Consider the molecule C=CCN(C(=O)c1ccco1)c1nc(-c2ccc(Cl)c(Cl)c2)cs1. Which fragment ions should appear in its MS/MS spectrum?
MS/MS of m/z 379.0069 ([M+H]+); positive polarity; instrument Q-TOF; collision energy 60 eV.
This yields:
{(95.0134, 100) | (167.9802, 34) | (208.9708, 9) | (235.9810, 10) | (270.9491, 11)}
Ion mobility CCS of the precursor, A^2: 182.8
